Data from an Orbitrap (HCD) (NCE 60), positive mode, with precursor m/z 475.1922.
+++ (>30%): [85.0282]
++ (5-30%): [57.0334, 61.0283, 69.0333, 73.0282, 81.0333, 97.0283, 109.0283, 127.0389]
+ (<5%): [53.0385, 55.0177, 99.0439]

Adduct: [M+NH4]+
Formula: C20H27NO11
Fragments: 97.0283 C5H5O2+; 85.0282 C4H5O2+; 81.0333 C5H5O+; 69.0333 C4H5O+; 61.0283 C2H5O2+
Groups: alcohol, nitrile, glycoside, benzene ring
Smiles: N#CC(OC1OC(COC2OC(CO)C(O)C(O)C2O)C(O)C(O)C1O)c1ccccc1
Reported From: Prunus armeniaca, Prunus persica and 15 more
